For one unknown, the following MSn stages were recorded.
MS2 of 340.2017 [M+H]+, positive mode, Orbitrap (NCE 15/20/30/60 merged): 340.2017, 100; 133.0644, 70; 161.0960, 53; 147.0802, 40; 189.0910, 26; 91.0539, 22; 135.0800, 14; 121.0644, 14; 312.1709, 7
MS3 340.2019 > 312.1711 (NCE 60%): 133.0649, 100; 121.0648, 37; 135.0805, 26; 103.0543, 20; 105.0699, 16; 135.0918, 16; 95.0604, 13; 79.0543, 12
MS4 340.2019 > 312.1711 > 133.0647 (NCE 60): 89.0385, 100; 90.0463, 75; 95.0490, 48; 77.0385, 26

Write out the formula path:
C20H26N3O2+ -(C2H4)-> C18H22N3O2+ -(C9H13N3O)-> C9H9O+
Q: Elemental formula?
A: C20H25N3O2
Q: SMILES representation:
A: COc1ccc(C2(C(=O)N3CCC(c4cnn(C)c4)C3)CCC2)cc1
